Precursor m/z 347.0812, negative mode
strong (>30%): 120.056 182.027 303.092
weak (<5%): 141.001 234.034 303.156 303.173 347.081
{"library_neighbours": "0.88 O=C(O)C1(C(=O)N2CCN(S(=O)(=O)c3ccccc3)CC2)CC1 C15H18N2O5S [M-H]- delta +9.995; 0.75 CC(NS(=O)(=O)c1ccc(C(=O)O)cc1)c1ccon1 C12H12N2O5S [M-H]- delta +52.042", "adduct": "[M-H]-", "formula": "C15H16N4O4S", "fragments": "303.092 C14H15N4O2S-, 182.027 C8H8NO2S-, 141.001 C6H5O2S-, 120.056 C6H6N3-", "smiles": "O=C(O)c1ccccc1S(=O)(=O)N1CCN(c2cnccn2)CC1", "instrument": "Orbitrap ID-X", "collision_energy": "NCE 20"}
